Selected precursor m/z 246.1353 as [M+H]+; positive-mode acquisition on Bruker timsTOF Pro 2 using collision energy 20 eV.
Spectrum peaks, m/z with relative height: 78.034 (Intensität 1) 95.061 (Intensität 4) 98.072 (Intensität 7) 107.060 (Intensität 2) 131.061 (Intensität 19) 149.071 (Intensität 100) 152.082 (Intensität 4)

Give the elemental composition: C12H15N5O. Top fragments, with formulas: 152.082 C7H10N3O+; 149.071 C8H9N2O+; 131.061 C8H7N2+; 98.072 C4H8N3+; 95.061 C5H7N2+. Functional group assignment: amide, pyridine. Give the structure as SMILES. Cc1nc(C)n(CCC(=O)Nc2ccccn2)n1.
